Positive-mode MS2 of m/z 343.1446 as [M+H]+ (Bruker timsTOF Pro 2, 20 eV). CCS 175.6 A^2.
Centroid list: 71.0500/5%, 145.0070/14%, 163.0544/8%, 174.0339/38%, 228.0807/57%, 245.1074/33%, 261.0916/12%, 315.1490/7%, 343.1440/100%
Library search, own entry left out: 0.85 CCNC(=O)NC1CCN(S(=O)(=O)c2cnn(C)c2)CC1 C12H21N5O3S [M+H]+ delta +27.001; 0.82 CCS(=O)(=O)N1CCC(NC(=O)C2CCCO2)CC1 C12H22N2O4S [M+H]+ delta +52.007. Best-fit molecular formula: C14H22N4O4S. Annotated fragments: 245.1074 C9H17N4O2S+; 228.0807 C9H14N3O2S+; 145.0070 C4H5N2O2S+. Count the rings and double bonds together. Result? 6. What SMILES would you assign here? Cn1cc(S(=O)(=O)N2CCC(NC(=O)C3CCCO3)CC2)cn1.
